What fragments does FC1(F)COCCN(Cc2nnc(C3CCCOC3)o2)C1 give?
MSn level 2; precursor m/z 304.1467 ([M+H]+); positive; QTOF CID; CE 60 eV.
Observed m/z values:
70.0651|0.027[C4H8N+] 71.0727|0.047[C4H9N+] 80.0490|0.027[C5H6N+] 100.0565|0.046[C5H7FN+] 106.0470|0.852[C4H6F2N+] 107.0303|0.029[C4H5F2O+] 120.0626|0.236[C5H8F2N+] 150.0733|1.000[C6H10F2NO+]
